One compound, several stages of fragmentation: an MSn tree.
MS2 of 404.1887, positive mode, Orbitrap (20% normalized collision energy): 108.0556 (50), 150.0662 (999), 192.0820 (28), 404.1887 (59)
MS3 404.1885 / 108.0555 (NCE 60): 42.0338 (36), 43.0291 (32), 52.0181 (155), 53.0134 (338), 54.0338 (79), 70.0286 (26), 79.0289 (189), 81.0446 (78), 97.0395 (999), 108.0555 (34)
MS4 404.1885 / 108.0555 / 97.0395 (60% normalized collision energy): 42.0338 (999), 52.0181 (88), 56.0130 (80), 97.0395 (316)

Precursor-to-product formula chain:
C23H23FN5O+, minus C18H17FN2O gives C5H6N3+
Which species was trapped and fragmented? [M+H]+
Composition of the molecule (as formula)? C23H22FN5O
Which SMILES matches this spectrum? O=C(CCNc1ncccn1)NCC(c1ccc(F)cc1)c1c[nH]c2ccccc12
